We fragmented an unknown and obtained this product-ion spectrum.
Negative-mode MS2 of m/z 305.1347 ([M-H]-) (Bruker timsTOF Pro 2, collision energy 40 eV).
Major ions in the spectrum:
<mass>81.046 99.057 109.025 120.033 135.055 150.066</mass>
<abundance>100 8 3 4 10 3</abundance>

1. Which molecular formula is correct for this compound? C11H17F3N6O
2. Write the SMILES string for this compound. n1nnn(C2CC2)c1C(C)NC(=O)N(C)CCC(F)(F)F
